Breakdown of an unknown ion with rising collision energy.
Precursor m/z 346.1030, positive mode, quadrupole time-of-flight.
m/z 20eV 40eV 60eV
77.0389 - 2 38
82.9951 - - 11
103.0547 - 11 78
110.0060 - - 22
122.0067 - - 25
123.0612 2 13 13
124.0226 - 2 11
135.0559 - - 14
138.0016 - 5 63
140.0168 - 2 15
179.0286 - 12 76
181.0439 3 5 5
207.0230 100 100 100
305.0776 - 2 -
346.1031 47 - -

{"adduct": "[M+H]+", "formula": "C17H16FN3O2S", "smiles": "c1(C(=O)NCCc2cccc(F)c2)sc2ncn(C)c(=O)c2c1C"}
